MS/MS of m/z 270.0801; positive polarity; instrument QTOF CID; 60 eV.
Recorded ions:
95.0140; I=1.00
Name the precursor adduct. [M+H]+
Predicted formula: C12H15NO4S
Parent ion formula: C12H16NO4S+
Peak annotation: 95.0140 C5H3O2+
Top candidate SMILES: O=C(c1ccoc1)N(C1CC1)C1CCS(=O)(=O)C1
